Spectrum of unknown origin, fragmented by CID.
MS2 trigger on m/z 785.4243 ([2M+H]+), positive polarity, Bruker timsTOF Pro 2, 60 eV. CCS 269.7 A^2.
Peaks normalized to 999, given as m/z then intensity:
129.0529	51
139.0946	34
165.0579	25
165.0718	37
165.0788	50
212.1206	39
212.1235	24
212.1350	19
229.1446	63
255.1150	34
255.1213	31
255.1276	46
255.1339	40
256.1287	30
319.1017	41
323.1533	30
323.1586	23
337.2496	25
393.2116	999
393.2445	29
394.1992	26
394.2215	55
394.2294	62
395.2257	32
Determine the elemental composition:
C20H24N8O
What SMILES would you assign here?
CN(C)c1ncc(NC(=O)NC2CCc3nnc(Cc4ccccc4)n3C2)cn1
